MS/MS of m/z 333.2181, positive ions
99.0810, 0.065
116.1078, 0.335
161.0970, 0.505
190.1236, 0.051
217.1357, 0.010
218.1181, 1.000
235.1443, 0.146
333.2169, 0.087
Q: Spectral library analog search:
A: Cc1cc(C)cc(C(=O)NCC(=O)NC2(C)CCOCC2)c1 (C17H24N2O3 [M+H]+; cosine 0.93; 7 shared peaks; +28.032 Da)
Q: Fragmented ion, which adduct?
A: [M+H]+
Q: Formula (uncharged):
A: C19H28N2O3
Q: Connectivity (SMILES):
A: CC1(NC(=O)CNC(=O)c2ccc(C(C)(C)C)cc2)CCOCC1
Q: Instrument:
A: Bruker timsTOF Pro 2
Q: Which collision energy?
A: 20 eV
Q: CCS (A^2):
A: 194.1
